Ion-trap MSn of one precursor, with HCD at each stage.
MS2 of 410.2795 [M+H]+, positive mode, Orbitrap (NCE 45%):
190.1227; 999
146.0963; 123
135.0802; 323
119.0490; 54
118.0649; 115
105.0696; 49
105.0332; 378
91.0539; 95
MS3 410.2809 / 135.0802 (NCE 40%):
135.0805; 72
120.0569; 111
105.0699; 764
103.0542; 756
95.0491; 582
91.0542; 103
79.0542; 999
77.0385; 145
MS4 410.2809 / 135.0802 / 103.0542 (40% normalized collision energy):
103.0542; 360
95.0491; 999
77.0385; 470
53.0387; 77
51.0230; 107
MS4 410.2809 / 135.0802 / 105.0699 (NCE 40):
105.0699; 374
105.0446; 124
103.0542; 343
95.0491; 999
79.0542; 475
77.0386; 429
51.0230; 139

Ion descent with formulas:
C25H36N3O2+, minus C16H25N3O gives C9H11O+, minus CH4O gives C8H7+
C25H36N3O2+, minus C16H25N3O gives C9H11O+, minus CH2O gives C8H9+
Formula	C25H35N3O2
Smiles	CCN(CC)Cc1ccc(C(=O)N(CCc2ccccc2OC)C2CCNC2)cc1
